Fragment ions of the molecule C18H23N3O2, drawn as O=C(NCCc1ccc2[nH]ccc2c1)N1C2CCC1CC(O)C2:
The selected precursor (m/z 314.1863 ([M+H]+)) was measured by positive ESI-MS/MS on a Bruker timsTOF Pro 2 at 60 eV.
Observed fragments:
(65.039, 3%), (67.055, 9%), (77.039, 100%), (82.066, 5%), (84.081, 10%), (91.055, 89%), (93.070, 45%), (110.061, 3%), (112.077, 2%), (115.055, 18%), (116.050, 3%), (117.057, 11%), (117.070, 30%), (127.054, 13%), (128.107, 8%), (142.066, 3%), (143.073, 22%), (144.081, 55%)
